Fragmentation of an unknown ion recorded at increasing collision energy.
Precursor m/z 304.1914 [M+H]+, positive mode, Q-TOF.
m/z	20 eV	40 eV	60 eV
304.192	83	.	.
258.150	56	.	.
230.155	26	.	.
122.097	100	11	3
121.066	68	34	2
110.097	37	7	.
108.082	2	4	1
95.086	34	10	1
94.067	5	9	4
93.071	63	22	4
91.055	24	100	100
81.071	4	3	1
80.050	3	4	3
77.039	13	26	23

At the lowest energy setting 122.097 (C8H12N+) is the base peak; at the highest, 91.055 (C7H7+) is.
1. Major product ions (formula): 258.150 C16H20NO2+; 230.155 C15H20NO+; 122.097 C8H12N+; 121.066 C8H9O+; 110.097 C7H12N+; 95.086 C7H11+; 93.071 C7H9+; 91.055 C7H7+
2. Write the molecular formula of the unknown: C18H25NO3
3. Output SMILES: CCOC1CC(NC(=O)COc2ccccc2C)C12CCC2
